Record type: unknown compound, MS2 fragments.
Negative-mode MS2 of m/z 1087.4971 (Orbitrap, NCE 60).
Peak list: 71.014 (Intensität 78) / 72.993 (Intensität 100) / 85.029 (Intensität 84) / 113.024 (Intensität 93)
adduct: [M-H]-
formula: C52H80O24
smiles: CC1OC(OC2C(OC(=O)C34CCC(C)(C)CC3C3=CCC5C6(C)CC(O)C(OC7OC(C(=O)O)C(O)C(O)C7O)C(C)(C(=O)O)C6CCC5(C)C3(C)CC4)OCC(O)C2O)C(O)C(O)C1OC1OCC(O)C(O)C1O
name: 3-GluA-28-Xyl(1-4)Rha(1-2)Ara Medicagenic acid (NMR)
